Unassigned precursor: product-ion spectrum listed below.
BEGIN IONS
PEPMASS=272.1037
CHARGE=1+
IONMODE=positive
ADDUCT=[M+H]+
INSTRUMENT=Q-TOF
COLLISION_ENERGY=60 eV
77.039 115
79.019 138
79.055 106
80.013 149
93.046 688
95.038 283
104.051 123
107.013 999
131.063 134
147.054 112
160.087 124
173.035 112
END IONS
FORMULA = C14H13N3O3
RDBE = 10
SMILES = Cc1nccc(C(=O)Nc2ccc3c(c2)OCCO3)n1
